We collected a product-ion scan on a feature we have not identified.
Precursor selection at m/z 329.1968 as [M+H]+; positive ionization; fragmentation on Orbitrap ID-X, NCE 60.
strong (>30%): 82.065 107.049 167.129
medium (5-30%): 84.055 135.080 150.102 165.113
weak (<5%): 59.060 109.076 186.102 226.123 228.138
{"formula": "C18H24N4O2", "name": "2-(4-ETHOXYPHENYL)-1-[4-(4-METHYL-4H-1,2,4-TRIAZOL-3-YL)PIPERIDIN-1-YL]ETHAN-1-ONE", "smiles": "CCOc1ccc(CC(=O)N2CCC(c3nncn3C)CC2)cc1"}
